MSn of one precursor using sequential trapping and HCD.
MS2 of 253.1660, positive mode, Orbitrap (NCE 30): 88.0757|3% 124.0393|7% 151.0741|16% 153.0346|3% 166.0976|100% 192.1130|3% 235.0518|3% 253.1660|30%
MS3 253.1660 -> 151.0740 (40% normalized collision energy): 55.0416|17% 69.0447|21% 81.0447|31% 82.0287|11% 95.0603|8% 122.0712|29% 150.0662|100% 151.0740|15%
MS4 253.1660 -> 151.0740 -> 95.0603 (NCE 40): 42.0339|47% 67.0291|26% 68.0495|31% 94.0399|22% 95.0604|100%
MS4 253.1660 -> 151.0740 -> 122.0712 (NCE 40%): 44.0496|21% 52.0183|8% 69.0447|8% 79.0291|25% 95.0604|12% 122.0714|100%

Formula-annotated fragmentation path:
C12H21N4O2+ -(C5H12NO)-> C7H9N3O+ -(C2H2NO)-> C5H7N2+
C12H21N4O2+ -(C5H12NO)-> C7H9N3O+ -(CHO)-> C6H8N3+
1. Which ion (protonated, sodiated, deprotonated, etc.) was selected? [M+H]+
2. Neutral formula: C12H20N4O2
3. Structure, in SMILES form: COc1c(C)ncnc1N1CCN(CCO)CC1
